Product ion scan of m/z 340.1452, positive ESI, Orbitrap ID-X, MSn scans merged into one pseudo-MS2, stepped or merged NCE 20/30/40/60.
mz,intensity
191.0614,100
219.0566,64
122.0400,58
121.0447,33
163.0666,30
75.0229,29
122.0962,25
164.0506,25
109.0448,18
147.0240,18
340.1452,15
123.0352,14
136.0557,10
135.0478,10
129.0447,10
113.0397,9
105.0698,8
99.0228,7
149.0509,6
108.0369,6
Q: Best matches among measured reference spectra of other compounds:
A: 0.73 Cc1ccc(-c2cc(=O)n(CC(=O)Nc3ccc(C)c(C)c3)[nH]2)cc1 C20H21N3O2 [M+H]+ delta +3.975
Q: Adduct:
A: [M+H]+
Q: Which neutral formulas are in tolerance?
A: C19H18FN3O2 (-1.1 ppm), C11H20ClF2N7O (-2.0 ppm), C15H27Cl2NO3 (+3.3 ppm), C14H21F4N3S (-3.9 ppm), C12H23F2N5S2 (+4.8 ppm); 27 CHNOPSFCl formulas within 5 ppm
Q: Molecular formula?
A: C19H18FN3O2
Q: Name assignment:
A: N-(2,5-DIMETHYLPHENYL)-2-[3-(4-FLUOROPHENYL)-5-OXO-2,5-DIHYDRO-1H-PYRAZOL-1-YL]ACETAMIDE
Q: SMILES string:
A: Cc1ccc(C)c(NC(=O)Cn2[nH]c(-c3ccc(F)cc3)cc2=O)c1
